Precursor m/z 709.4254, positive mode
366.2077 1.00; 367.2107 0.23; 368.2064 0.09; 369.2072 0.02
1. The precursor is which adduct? [2M+Na]+
2. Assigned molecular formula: C18H33NO3S
3. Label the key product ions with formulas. 366.2077 C18H33NNaO3S+
4. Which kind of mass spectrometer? Bruker timsTOF Pro 2
5. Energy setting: 40 eV
6. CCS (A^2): 264.3
